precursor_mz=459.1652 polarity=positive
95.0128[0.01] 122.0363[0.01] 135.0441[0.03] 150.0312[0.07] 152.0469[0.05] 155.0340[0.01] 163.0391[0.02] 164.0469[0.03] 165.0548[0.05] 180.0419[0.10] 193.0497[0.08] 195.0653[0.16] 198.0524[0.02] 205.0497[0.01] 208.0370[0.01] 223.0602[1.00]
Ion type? [M+H]+. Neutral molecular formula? C24H26O9. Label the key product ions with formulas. 223.0602 C11H11O5+, 195.0653 C10H11O4+, 180.0419 C9H8O4+. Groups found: ester; ketone; phenol; methoxy; benzene ring. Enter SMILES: COC(=O)c1cc(OC)cc(OC)c1C(=O)c1c(OC)cc2c(c1O)C1CCCC(C)(O2)O1. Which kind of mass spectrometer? Orbitrap ID-X. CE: NCE 60.
